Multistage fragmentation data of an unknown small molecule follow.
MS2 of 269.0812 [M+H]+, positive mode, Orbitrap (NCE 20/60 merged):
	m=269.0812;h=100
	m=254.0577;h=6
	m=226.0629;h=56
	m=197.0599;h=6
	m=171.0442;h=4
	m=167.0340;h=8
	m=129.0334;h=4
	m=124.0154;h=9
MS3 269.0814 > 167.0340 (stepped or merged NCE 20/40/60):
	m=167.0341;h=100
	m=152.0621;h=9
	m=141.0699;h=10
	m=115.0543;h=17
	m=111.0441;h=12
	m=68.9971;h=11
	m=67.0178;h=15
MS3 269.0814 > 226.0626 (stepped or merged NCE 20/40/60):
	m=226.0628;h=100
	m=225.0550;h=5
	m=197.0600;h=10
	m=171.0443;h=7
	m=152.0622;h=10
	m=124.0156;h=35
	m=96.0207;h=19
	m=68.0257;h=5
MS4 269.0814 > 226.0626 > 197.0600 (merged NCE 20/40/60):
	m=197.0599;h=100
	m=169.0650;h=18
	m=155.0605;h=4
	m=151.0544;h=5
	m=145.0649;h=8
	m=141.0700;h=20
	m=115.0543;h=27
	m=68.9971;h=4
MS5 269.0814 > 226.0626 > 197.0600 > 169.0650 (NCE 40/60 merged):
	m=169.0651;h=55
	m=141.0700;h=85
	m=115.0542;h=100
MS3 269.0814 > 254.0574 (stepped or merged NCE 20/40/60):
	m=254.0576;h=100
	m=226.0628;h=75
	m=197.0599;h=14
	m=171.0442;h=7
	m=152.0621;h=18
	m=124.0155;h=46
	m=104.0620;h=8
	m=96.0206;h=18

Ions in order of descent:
C16H13O4+ -(C2H3O)-> C14H10O3+ -(CHO)-> C13H9O2+ -(CO)-> C12H9O+
C16H13O4+ -(CH3)-> C15H10O4+
Q: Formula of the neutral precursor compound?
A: C16H12O4
Q: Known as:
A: Tectochrysin
Q: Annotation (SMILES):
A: c12cc(OC)cc(O)c1c(=O)cc(-c1ccccc1)o2
Q: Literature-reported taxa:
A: Kaempferia parviflora, Alpinia oxyphylla and others
